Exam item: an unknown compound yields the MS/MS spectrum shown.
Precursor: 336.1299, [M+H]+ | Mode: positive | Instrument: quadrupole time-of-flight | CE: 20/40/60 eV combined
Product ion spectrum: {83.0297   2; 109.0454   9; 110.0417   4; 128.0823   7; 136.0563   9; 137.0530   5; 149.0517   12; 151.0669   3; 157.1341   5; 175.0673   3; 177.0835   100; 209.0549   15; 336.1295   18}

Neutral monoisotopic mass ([M+H]+): 336.1299 - 1.0073 = 335.1226 Da
Note: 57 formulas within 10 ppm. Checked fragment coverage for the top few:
C15H18FN5OS +3.0 ppm, 100%
C7H14F5N9O -4.5 ppm, 100%
C17H16F3N3O -5.7 ppm, 100%
C12H16F3N5O3 +6.3 ppm, 100%
Fragment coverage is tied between C15H18FN5OS and C7H14F5N9O; the assignment is C15H18FN5OS (+3.0 ppm, RDBE 9).
Main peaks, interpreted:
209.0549 C10H10FN2S+, loss of C5H9N3O
177.0835 C10H10FN2+, loss of C5H9N3OS
149.0517 C8H6FN2+, loss of C7H13N3OS
128.0823 C5H10N3O+, loss of C10H9FN2S
109.0454 C7H6F+, loss of C8H13N5OS; fluorobenzyl
Substructure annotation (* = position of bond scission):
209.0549 *SCc1nc2c(F)cccc2n1CC
177.0835 *Cc1nc2c(F)cccc2n1CC
128.0823 *c1nncn1CCOC
Verdict: CCn1c(CSc2nncn2CCOC)nc2c(F)cccc21 (formula C15H18FN5OS).
